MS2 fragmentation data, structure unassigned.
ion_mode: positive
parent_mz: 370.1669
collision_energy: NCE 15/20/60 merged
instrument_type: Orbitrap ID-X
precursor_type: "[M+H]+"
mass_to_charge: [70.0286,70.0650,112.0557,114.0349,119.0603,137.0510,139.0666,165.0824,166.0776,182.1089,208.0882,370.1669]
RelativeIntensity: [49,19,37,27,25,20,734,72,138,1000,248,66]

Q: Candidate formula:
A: C19H20FN5O2
Q: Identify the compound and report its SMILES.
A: O=C1NCCc2ccc(NC(=O)N3CCN(c4ncccc4F)CC3)cc21
